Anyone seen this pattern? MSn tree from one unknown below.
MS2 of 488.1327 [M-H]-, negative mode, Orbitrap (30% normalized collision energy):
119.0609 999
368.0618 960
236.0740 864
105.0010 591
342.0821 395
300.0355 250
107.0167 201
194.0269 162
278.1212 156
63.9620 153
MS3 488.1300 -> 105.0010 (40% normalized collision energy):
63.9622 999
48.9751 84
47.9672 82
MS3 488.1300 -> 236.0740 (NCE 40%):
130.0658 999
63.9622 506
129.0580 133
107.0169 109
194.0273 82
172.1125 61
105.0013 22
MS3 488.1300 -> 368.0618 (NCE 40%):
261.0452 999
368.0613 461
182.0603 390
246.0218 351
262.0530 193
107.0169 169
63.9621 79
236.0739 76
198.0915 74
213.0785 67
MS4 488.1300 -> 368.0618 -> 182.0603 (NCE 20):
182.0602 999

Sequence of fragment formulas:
C23H26N3O5S2- -(C20H21N3O3S)-> C3H5O2S-
C23H26N3O5S2- -(C11H12N2O3S)-> C12H14NO2S-
C23H26N3O5S2- -(C7H8N2)-> C16H18NO5S2-
{"formula": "C23H27N3O5S2", "smiles": "CCCS(=O)(=O)c1c(S(=O)(=O)CCC)c2c(C)cccn2c1C(=O)NN=Cc1ccccc1"}
